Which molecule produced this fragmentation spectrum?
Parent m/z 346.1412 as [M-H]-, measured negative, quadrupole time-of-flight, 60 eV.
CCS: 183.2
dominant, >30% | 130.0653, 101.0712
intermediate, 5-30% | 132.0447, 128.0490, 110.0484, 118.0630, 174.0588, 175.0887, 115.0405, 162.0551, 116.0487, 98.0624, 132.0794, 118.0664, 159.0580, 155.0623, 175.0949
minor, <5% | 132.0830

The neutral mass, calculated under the [M-H]- assumption, is 346.1412 + 1.0073 = 347.1485 Da.
Note: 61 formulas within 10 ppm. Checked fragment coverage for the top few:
C10H21N9O3S -1.0 ppm, 98%
C17H21N3O5 +1.0 ppm, 98%
C14H22FN3O6 -2.3 ppm, 98%
Candidate C17H21N3O5 preferred (+1.0 ppm, RDBE 9); candidates such as C10H21N9O3S achieve the same coverage only with more heteroatom kinds.
Formulas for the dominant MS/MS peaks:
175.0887 C10H11N2O-, loss of C7H9NO4
174.0588 C10H8NO2-, loss of C7H12N2O3
162.0551 C9H8NO2-, loss of C8H12N2O3
132.0447 C8H6NO-, loss of C9H14N2O4
130.0653 C9H8N-, loss of C8H12N2O5
110.0484 C5H6N2O-, loss of C12H14NO4
101.0712 C4H9N2O-, loss of C13H11NO4
Result: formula C17H21N3O5, SMILES CC(=O)NC(C)(C)C(=O)NC1CCc2cc(C(=O)O)ccc2NC1=O
